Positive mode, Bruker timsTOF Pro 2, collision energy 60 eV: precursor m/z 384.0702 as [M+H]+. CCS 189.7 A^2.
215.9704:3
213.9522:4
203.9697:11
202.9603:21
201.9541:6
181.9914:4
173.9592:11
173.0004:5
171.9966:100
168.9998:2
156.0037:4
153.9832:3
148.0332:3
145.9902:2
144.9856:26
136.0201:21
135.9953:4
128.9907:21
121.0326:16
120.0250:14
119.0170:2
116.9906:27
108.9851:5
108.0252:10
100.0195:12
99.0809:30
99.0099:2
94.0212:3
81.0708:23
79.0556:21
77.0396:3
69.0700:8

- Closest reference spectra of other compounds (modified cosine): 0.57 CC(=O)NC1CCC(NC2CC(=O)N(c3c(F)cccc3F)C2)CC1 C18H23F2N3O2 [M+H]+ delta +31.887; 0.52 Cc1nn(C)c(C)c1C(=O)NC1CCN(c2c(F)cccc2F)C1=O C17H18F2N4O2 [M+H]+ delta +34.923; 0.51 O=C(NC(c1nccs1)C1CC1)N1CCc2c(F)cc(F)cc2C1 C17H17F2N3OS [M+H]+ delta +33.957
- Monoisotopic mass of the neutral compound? 383.0619
- Which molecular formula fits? C15H15ClFN5O2S
- Main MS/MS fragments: 173.9592 C6H2ClFNS+; 136.0201 C7H3FNO+; 120.0250 C7H3FN+; 99.0809 C6H11O+; 81.0708 C6H9+
- Enter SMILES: Fc1cc(Cl)c2oc(SCc3nnnn3CC3CCOCC3)nc2c1
